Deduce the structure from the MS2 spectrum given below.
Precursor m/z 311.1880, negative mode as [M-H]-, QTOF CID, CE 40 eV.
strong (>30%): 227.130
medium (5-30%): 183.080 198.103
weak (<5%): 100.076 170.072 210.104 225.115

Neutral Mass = 312.1950
Formula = C18H24N4O
Rdbe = 9
Smiles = CCCCC(=O)N1CCC(c2nc(-c3ccccc3)n[nH]2)CC1
